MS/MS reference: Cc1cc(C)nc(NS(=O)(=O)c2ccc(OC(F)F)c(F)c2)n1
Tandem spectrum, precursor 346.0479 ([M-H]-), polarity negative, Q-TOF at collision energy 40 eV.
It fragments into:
ions <- data.frame(MZ = c(122.0718, 156.0262, 176.0328, 214.0782, 231.0812, 240.0638, 282.0854, 346.0468),
  I = c(100, 32, 17, 17, 27, 27, 18, 19))
